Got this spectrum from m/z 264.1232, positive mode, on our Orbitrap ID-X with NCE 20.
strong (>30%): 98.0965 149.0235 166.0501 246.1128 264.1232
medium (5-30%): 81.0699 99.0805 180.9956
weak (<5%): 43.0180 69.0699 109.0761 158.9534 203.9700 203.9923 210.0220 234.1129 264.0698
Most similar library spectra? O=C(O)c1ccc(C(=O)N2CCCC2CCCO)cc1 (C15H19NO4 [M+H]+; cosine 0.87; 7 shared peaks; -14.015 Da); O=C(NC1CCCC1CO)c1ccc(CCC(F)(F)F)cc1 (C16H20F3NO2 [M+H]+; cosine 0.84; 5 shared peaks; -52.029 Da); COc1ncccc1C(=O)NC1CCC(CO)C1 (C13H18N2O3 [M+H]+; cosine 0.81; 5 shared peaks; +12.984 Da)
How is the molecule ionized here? [M+H]+
Formula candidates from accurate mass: C14H17NO4 (+0.6 ppm), C7H17N7O2S (-2.0 ppm), C15H13N5 (-4.5 ppm); 8 CHNOPSFCl formulas within 5 ppm
Provide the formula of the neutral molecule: C14H17NO4
What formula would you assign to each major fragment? 246.1128 C14H16NO3+, 166.0501 C8H8NO3+, 149.0235 C8H5O3+, 99.0805 C6H11O+, 98.0965 C6H12N+
Deduced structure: CC1(C)OCCC1NC(=O)c1ccc(C(=O)O)cc1
